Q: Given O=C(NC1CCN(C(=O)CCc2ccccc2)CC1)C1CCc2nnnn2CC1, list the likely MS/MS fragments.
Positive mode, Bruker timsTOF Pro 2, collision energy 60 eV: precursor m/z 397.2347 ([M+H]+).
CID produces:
105.070,100(C8H9+)  84.081,56(C5H10N+)  112.076,43(C6H10NO+)  91.054,31(C7H7+)  82.065,22(C5H8N+)  103.055,11(C8H7+)  79.055,11(C6H7+)  77.038,10(C6H5+)  69.070,10(C5H9+)  154.100,7  94.066,5(C6H8N+)  127.087,4(C6H11N2O+)  67.054,2(C5H7+)  137.070,2(C7H9N2O+)
Ion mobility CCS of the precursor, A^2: 187.0
